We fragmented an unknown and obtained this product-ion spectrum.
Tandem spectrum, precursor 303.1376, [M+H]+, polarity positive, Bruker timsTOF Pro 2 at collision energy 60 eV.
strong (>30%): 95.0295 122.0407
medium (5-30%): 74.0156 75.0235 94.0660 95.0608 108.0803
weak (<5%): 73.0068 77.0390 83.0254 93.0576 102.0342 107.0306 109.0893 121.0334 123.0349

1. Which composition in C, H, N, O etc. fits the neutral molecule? C14H15FN6O
2. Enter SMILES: CC(C)(C)c1nc(Cn2nnc(-c3cccc(F)c3)n2)no1
